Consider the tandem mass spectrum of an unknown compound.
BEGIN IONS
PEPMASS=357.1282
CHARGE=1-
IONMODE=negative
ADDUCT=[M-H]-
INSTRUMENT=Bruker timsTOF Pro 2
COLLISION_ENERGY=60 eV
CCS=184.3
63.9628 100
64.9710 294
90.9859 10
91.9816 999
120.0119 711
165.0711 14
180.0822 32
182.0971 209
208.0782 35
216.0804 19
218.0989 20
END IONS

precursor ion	C19H21N2O3S-
fragments	208.0782 C14H10NO-, 182.0971 C13H12N-, 180.0822 C13H10N-, 120.0119 C3H6NO2S-, 91.9816 CH2NO2S-, 64.9710 HO2S-, 63.9628 O2S-
formula	C19H22N2O3S
rdbe	10
smiles	O=C(CCN1CCCS1(=O)=O)Nc1ccccc1Cc1ccccc1
